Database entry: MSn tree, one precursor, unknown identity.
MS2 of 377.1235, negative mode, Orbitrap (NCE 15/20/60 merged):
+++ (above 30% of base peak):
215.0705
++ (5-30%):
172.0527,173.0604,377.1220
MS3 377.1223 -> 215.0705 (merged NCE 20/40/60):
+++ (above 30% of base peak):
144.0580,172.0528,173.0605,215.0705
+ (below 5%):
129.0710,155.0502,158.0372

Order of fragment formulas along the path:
C19H21O8- -(C6H10O5)-> C13H11O3-
adduct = [M-H]-
formula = C19H22O8
smiles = CC(=O)c1c(C)cc2cccc(O)c2c1OC1OC(CO)C(O)C(O)C1O
name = Ethanone, 1-[1-(beta-D-glucopyranosyloxy)-8-hydroxy-3-methyl-2-naphthalenyl]-
